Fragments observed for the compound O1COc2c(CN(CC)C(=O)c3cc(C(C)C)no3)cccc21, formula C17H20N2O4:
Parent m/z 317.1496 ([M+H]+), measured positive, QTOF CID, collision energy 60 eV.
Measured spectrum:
high (above 30% of base peak): 77.0387, 105.0338, 135.0446. mid (5-30%): 79.0543. low (below 5%): 68.0135, 93.0335.
Collision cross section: 174.3
